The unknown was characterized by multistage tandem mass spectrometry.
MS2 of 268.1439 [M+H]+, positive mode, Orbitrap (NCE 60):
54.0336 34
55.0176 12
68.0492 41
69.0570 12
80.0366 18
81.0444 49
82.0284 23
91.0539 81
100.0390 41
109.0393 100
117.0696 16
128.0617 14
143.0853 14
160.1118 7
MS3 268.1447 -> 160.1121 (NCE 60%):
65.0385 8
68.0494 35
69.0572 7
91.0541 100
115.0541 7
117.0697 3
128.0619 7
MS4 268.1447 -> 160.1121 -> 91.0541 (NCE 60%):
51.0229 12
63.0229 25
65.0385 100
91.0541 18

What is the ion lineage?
C16H18N3O+ -(C5H4N2O)-> C11H14N+ -(C4H7N)-> C7H7+
Q: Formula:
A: C16H17N3O
Q: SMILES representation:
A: O=C(c1ccnnc1)N1CCC(Cc2ccccc2)C1
